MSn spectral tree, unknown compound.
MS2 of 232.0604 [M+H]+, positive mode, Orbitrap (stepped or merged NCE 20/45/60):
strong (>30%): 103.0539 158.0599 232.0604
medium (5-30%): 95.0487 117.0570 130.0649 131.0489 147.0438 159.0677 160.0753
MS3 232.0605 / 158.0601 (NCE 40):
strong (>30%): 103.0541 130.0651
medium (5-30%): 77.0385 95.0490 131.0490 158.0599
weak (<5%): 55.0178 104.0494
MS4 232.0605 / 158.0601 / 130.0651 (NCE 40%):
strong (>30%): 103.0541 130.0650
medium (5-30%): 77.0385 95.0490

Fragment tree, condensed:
C12H10NO4+, minus C2H2O3 gives C10H8NO+, minus CO gives C9H8N+
- Top-ranked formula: C12H9NO4
- Propose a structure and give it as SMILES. C(=O)(O)c1cc(-c2ccc3c(c2)CCO3)on1
